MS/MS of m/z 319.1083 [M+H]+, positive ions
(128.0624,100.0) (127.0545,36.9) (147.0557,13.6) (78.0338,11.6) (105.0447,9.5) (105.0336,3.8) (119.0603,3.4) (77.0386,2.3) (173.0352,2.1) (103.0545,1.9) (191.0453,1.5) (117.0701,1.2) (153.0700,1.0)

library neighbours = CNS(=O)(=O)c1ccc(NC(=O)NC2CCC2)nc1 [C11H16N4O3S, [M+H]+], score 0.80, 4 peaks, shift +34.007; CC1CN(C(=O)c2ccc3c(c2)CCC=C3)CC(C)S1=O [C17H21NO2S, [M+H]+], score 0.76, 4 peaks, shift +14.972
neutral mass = 318.1004
formula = C19H14N2O3
smiles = c1cccc(C#CCCOC(=O)c2cnc3ccccn3c2=O)c1
instrument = Bruker timsTOF Pro 2
collision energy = 40 eV
ccs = 169.9
